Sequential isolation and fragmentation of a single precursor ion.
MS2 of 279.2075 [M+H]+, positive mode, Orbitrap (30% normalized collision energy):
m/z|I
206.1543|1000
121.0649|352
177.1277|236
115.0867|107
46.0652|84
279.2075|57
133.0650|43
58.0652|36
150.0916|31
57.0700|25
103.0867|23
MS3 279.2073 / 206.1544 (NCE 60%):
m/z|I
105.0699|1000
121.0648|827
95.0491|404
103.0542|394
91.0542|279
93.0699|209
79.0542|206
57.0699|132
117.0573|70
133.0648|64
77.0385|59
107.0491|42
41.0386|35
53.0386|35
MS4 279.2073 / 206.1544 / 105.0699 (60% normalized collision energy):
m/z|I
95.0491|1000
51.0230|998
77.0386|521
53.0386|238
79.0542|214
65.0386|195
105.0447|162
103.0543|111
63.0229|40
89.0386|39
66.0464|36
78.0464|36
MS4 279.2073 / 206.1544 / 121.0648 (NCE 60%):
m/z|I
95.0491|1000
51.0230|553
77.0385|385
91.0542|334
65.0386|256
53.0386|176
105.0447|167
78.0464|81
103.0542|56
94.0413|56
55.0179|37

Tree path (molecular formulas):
C16H27N2O2+, minus C3H7NO gives C13H20NO+, minus C5H11NO gives C8H9+
C16H27N2O2+, minus C3H7NO gives C13H20NO+, minus C5H11N gives C8H9O+
formula	C16H26N2O2
name	Evenamide
smiles	CCCCOc1cccc(CCNCC(=O)N(C)C)c1
